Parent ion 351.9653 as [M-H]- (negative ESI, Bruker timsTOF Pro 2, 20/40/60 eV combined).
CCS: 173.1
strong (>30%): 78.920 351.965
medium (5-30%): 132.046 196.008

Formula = C14H12BrNO3S
Precursor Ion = C14H11BrNO3S-
Fragments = 196.008 C8H6NO3S-, 78.920 Br-
Name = 2-bromo-N-(3-methanesulfonylphenyl)benzamide
Smiles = CS(=O)(=O)c1cccc(NC(=O)c2ccccc2Br)c1
